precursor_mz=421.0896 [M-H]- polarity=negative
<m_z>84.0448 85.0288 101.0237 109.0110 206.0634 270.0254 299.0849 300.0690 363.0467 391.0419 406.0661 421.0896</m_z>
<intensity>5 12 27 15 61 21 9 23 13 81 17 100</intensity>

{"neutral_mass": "422.0970", "formula": "C19H22N2O5S2", "fragments": "391.0419 C17H15N2O5S2-; 270.0254 C11H12NO3S2-; 206.0634 C11H12NOS-", "name": "5-CYCLOPROPANECARBONYL-N-(3,4-DIMETHOXYPHENYL)-4H,5H,6H,7H-THIENO[3,2-C]PYRIDINE-2-SULFONAMIDE", "smiles": "COc1ccc(NS(=O)(=O)c2cc3c(s2)CCN(C(=O)C2CC2)C3)cc1OC", "instrument": "Orbitrap ID-X", "collision_energy": "NCE 20/45/60 merged"}
